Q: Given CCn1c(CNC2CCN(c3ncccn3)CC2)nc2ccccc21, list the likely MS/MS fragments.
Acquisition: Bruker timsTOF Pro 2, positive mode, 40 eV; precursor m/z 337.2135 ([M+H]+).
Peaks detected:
Large at m/z 159.092, 147.092.
Medium at m/z 108.056, 119.061, 162.103, 134.072, 122.072, 131.061, 118.066.
Small at m/z 70.066, 92.051, 91.055.
Collision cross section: 179.8
